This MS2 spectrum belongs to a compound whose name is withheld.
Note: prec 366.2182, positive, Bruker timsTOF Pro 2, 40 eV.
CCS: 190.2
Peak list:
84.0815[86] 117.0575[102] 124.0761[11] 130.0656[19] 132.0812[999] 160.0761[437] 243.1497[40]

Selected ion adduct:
[M+H]+
Composition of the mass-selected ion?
C22H28N3O2+
Assign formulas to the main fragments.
243.1497 C15H19N2O+; 160.0761 C10H10NO+; 132.0812 C9H10N+; 117.0575 C8H7N+; 84.0815 C5H10N+
The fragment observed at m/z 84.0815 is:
C5H10N+
Informative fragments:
84.0815 = tetrahydropyridinium (piperidine type)
Composition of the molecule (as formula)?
C22H27N3O2
What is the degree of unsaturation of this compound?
11
In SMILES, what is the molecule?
COc1cccc(NC2CCN(C(=O)C3CCCc4cccnc43)CC2)c1
